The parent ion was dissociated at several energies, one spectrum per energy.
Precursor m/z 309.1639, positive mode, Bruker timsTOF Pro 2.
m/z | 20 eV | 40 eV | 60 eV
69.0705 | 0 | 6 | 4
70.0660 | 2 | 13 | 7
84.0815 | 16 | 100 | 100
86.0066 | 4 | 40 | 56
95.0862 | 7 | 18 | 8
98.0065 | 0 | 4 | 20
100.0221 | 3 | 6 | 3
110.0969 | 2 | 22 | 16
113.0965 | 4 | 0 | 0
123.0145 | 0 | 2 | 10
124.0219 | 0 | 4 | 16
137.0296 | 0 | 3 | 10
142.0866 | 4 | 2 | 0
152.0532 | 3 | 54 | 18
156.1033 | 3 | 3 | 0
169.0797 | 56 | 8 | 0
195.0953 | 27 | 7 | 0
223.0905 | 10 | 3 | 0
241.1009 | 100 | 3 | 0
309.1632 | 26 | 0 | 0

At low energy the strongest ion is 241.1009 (C11H17N2O2S+), but at high energy 84.0815 (C5H10N+) outgrows it.
- State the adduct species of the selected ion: [M+H]+
- Give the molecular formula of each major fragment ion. 241.1009 C11H17N2O2S+; 195.0953 C10H15N2S+; 169.0797 C8H13N2S+; 152.0532 C8H10NS+; 124.0219 C6H6NS+; 123.0145 C6H5NS+; 110.0969 C7H12N+; 98.0065 C4H4NS+
- What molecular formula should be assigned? C16H24N2O2S
- Write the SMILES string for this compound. CC(OC1CCCC1)C(=O)N1CCCCC1c1nccs1
